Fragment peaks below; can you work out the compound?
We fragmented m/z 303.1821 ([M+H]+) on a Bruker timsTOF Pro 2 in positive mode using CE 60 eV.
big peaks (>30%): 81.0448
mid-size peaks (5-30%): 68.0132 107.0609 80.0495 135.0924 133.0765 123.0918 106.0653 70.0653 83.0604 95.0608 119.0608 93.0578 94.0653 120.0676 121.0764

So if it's [M+H]+, the molecule itself is 303.1821 - 1.0073 = 302.1748 Da.
16 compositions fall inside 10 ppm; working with C16H22N4O2 (+1.8 ppm; RDBE 8).
Sub-formulas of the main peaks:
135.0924 C8H11N2+, loss of C8H12N2O2
107.0609 C6H7N2+, loss of C10H16N2O2
81.0448 C4H5N2+, loss of C12H18N2O2
80.0495 C5H6N+, loss of C11H17N3O2
68.0132 C3H2NO+, loss of C13H21N3O
It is 1-[3-(butan-2-yl)-1,2-oxazole-5-carbonyl]-3-(1H-pyrazol-5-yl)piperidine, C16H22N4O2; SMILES string CCC(C)c1cc(C(=O)N2CCCC(c3ccn[nH]3)C2)on1.
